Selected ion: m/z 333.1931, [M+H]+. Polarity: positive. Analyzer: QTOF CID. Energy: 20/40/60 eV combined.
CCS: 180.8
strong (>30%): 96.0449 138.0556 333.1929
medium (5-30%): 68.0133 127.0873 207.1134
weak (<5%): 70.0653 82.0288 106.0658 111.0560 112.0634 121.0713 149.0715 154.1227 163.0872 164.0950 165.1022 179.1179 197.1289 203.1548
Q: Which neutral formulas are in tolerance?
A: C14H25FN4O4 (-0.5 ppm), C9H26ClFN8O2 (+2.1 ppm), C17H24N4O3 (+3.0 ppm), C17H32O2S2 (+4.4 ppm); 24 CHNOPSFCl formulas within 10 ppm
Q: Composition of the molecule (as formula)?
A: C17H24N4O3
Q: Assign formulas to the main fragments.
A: 207.1134 C11H15N2O2+; 149.0715 C8H9N2O+; 138.0556 C7H8NO2+; 127.0873 C6H11N2O+; 96.0449 C5H6NO+; 68.0133 C3H2NO+
Q: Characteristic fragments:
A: 70.0653 = pyrrolinium (proline/pyrrolidine immonium)
Q: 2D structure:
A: CCc1noc(C)c1C(=O)N1CCCC1c1c(C)nn(C)c1OC
Q: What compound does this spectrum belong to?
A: 3-ethyl-4-[2-(5-methoxy-1,3-dimethyl-1H-pyrazol-4-yl)pyrrolidine-1-carbonyl]-5-methyl-1,2-oxazole
